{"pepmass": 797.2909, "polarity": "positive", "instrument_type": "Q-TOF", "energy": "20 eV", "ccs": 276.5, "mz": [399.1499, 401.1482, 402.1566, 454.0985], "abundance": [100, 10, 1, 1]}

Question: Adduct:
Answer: [2M+H]+
Question: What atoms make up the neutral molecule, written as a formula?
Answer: C20H22N4O3S
